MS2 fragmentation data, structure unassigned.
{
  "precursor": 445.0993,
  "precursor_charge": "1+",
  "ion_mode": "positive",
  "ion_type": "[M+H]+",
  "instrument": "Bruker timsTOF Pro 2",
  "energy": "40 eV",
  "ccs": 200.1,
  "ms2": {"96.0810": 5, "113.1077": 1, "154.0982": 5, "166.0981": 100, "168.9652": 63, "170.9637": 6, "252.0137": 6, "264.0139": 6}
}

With [M+H]+ as the ion type, we get M = 445.0993 - 1.0073 = 444.0920.
The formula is C19H21BrN6O2 (+2.4 ppm, RDBE 12).
Candidate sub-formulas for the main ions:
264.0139 C11H11BrN3+, loss of C8H11N3O2
252.0137 C10H11BrN3+, loss of C9H11N3O2
168.9652 C7H6Br+, loss of C12H16N6O2
166.0981 C8H12N3O+, loss of C11H10BrN3O
154.0982 C7H12N3O+, loss of C12H10BrN3O
Structure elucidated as O=C(Cn1nc2n(c1=O)CCCCC2)Nc1ccnn1Cc1cccc(Br)c1; its formula is C19H21BrN6O2.
